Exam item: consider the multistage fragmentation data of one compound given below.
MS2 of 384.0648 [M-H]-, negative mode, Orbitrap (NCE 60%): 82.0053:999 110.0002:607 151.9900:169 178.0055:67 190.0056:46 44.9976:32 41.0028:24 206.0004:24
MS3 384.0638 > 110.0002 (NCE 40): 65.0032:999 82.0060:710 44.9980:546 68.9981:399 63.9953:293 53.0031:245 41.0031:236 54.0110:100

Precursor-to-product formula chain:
C20H15ClNO5- -(C15H13ClNO2)-> C5H2O3-
Formula: C20H16ClNO5
Smiles: C(Oc1coc(C(=O)Nc2cc(Cl)ccc2OC)cc1=O)c1ccccc1
Name: 5-(benzyloxy)-N-(5-chloro-2-methoxyphenyl)-4-oxo-4H-pyran-2-carboxamide
